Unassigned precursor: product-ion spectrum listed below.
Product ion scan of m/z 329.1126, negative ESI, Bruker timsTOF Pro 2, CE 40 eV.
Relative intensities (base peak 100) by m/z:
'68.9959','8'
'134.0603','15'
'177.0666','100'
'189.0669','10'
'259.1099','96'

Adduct [M-H]- -> M = 329.1126 + 1.0073 = 330.1199 Da
Elemental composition C15H17F3N2O3 (+2.3 ppm, RDBE 7), picked from 65 formulas within 10 ppm.
Formulas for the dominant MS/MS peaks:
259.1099 C14H15N2O3-, loss of CHF3
189.0669 C10H9N2O2-, loss of C5H7F3O
177.0666 C9H9N2O2-, loss of C6H7F3O
134.0603 C8H8NO-, loss of C7H8F3NO2
68.9959 CF3-, loss of C14H16N2O3
What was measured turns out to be O=C(c1cc(C2CC2)[nH]c(=O)c1)N1CCC(O)(C(F)(F)F)CC1, i.e. C15H17F3N2O3.
